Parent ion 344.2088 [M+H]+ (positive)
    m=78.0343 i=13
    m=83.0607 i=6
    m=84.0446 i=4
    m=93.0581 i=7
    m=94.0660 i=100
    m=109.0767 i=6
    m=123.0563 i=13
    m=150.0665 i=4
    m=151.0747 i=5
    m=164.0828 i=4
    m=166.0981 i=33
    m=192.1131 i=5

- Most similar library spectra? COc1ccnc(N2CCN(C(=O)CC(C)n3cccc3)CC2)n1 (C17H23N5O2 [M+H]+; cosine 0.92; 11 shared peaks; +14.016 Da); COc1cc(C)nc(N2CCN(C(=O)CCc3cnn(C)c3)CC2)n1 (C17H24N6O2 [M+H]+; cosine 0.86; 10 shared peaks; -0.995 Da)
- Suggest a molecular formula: C18H25N5O2
- Fragment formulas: 166.0981 C8H12N3O+, 123.0563 C6H7N2O+, 94.0660 C6H8N+
- SMILES: COc1cc(C)nc(N2CCN(C(=O)CC(C)n3cccc3)CC2)n1
- Instrument: Bruker timsTOF Pro 2
- CE: 60 eV
- Collision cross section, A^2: 177.4
